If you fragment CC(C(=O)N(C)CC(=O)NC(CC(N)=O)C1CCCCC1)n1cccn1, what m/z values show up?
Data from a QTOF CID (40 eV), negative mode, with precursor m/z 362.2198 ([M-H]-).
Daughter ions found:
#M/Z,abundance
67.031,0.92
87.057,0.84
98.013,0.36
98.061,0.24
113.036,0.84
124.040,0.04
141.067,0.03
152.108,0.71
166.099,0.20
181.135,1.00
191.096,0.05
192.078,0.49
195.114,0.11
209.103,0.12
240.171,0.39
303.185,0.03
CCS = 192.3
